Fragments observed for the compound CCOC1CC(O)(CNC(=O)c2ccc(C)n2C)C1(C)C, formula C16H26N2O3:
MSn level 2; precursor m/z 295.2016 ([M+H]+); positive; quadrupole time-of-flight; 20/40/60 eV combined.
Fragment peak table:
over 30%: 122.061 [C7H8NO+]
5 to 30%: 94.066 [C6H8N+], 110.097 [C7H12N+]
up to 5%: 295.202 [C16H27N2O3+]
Ion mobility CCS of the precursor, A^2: 172.5
